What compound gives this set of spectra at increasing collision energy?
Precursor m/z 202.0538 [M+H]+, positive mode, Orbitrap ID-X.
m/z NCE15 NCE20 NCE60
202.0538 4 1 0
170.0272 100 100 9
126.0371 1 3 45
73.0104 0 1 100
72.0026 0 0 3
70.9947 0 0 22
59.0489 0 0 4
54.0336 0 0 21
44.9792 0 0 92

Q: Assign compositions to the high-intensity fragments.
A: 170.0272 C7H8NO2S+, 126.0371 C6H8NS+
Q: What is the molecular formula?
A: C8H11NO3S
Q: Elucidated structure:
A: COC(C)c1nc(C)c(C(=O)O)s1
